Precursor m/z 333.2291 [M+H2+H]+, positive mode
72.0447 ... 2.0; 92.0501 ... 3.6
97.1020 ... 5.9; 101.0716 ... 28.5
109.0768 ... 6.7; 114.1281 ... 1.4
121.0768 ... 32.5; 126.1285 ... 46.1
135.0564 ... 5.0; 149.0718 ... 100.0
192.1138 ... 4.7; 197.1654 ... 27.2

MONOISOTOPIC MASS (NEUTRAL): 330.2056. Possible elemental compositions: C15H27FN4O3 (-1.7 ppm), C18H26N4O2 (+1.8 ppm), C15H30ClF3N2 (+3.7 ppm), C11H23FN10O (+6.5 ppm), C14H22N10 (+9.9 ppm); 21 CHNOPSFCl formulas within 10 ppm. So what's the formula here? C18H26N4O2. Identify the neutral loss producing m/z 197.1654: C7H8N2O. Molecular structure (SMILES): CCn1cc(C2NC(=O)CCC2NC(C)CCc2ccco2)cn1. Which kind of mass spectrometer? Bruker timsTOF Pro 2. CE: 40 eV. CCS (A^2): 188.8.
